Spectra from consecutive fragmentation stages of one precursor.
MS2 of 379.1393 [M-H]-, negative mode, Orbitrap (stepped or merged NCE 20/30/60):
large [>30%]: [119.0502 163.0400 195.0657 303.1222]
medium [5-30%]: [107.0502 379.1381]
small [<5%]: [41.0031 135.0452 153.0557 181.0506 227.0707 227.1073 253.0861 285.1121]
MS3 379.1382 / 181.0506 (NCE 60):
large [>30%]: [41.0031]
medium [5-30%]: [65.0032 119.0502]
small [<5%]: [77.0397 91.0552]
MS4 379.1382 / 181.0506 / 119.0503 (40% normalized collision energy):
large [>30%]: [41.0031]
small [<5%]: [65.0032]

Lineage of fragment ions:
C19H23O8-, minus C10H14O4 gives C9H9O4-, minus CH2O3 gives C8H7O-
Top-ranked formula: C19H24O8
So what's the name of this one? methyl 4-(4,6-dihydroxy-5-methoxy-2,5-dimethyl-3-oxocyclohexen-1-yl)oxy-2-hydroxy-3,6-dimethylbenzoate
Annotated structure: C1(O)C(=O)C(C)=C(Oc2cc(C)c(C(=O)OC)c(O)c2C)C(O)C1(C)OC
